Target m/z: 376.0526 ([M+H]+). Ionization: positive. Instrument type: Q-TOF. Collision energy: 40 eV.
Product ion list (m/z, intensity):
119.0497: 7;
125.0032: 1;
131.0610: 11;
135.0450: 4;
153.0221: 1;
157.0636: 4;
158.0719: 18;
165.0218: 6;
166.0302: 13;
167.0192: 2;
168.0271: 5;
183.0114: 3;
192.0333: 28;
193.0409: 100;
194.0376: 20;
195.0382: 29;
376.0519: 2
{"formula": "C17H14ClN3O3S", "smiles": "O=S(=O)(Nc1ccc(Cl)cc1-n1cccn1)c1ccc2c(c1)CCO2"}
